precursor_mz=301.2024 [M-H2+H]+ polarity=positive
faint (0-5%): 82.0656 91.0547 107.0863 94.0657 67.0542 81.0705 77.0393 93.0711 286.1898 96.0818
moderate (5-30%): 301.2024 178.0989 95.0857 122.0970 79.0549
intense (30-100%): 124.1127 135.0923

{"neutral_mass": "302.2107", "candidate_formulas": "C17H26N4O (+0.4 ppm), C17H34S2 (+1.9 ppm), C14H27FN4O2 (-3.4 ppm), C16H30O5 (+4.8 ppm); 9 CHNOPSFCl formulas within 10 ppm", "formula": "C17H26N4O", "groups": "amide, secondary amine, pyrrolidine, pyrazole", "smiles": "Cn1nc(CNC(=O)C23CCCCC2NCC3)cc1C1CC1", "instrument": "Bruker timsTOF Pro 2", "collision_energy": "stepped 20/40/60 eV", "ccs": "179.3"}
